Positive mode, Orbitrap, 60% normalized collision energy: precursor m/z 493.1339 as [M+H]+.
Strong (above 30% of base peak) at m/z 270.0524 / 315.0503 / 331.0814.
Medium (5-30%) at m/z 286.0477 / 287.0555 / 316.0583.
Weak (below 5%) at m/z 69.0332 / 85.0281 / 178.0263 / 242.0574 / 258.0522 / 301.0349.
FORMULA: C23H24O12
CLASS: Flavonoid glycosides
SMILES: COc1cc(-c2cc(=O)c3c(OC4OC(CO)C(O)C(O)C4O)cc(O)cc3o2)cc(OC)c1O
NAME: Tricin 5-glucoside
